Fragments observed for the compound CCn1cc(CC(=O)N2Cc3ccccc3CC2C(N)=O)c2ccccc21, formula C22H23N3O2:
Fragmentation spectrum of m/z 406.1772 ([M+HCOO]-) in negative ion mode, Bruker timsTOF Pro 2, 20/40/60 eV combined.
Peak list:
**above 30% of base peak** 175.0878,360.1710
**5-30%** 184.0769,201.0673
**below 5%** 132.0821,155.0380,201.1036
Collision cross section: 195.9
